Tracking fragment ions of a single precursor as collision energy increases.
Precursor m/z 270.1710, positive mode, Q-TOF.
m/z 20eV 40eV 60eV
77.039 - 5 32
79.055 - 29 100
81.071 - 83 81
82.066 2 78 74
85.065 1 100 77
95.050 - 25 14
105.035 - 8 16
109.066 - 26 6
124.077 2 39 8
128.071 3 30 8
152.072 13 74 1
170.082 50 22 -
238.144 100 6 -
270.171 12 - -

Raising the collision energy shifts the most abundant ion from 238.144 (C13H20NO3+) to 79.055 (C6H7+).
Q: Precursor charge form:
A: [M+H]+
Q: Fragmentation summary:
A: 238.144 C13H20NO3+; 170.082 C8H12NO3+; 152.072 C8H10NO2+; 128.071 C6H10NO2+; 124.077 C7H10NO+; 109.066 C7H9O+; 105.035 C7H5O+; 95.050 C6H7O+
Q: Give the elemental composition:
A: C14H23NO4
Q: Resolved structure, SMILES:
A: C1(CC(=O)O)CCN(C(=O)CC2(OC)CCC2)CC1
